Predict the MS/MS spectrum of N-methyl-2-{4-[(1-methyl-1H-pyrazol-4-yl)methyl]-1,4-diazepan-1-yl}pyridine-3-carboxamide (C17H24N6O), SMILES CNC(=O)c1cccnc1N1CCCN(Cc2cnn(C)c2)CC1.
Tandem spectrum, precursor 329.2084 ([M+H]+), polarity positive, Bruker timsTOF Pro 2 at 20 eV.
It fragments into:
# Mass, int, label
95.0613, 75.4, C5H7N2+
176.0826, 2.2, C9H10N3O+
178.0985, 3.4, C9H12N3O+
202.0982, 8.9, C11H12N3O+
204.1137, 2.2, C11H14N3O+
233.1404, 12.8, C12H17N4O+
329.2095, 100.0, C17H25N6O+
Collision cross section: 177.3
